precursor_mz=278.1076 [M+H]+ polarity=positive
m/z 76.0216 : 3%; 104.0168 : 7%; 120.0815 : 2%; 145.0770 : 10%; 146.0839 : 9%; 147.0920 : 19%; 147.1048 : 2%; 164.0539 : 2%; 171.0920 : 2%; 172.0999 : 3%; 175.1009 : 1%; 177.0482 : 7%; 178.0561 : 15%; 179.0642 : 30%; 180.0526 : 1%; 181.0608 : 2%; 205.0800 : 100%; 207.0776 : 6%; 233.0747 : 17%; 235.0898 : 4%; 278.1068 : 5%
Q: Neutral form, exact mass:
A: 277.0997
Q: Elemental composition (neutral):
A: C12H15N5OS
Q: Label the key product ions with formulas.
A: 104.0168 C3H6NOS+
Q: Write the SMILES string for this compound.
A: Cc1ccc(-n2nnnc2SC(C)C(N)=O)c(C)c1
Q: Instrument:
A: Bruker timsTOF Pro 2
Q: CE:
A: 20 eV
Q: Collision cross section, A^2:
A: 160.8
